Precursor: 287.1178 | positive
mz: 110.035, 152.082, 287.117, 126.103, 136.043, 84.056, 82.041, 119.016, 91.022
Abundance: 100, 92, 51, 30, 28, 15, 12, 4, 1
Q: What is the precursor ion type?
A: [M+H]+
Q: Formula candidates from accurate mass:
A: C9H12F2N8O (+1.1 ppm), C11H18N4O3S (+2.0 ppm), C16H15FN2O2 (-4.3 ppm), C11H18F4N2S (-7.5 ppm), C10H21Cl2FN4 (-7.7 ppm); 32 CHNOPSFCl formulas within 10 ppm
Q: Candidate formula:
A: C11H18N4O3S
Q: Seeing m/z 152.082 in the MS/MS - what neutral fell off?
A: C4H9NO2S
Q: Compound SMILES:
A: CC(C)n1ccc(NC(=O)NC2CCS(=O)(=O)C2)n1
Q: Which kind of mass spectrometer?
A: Bruker timsTOF Pro 2
Q: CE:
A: 20/40/60 eV combined
Q: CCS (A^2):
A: 168.4
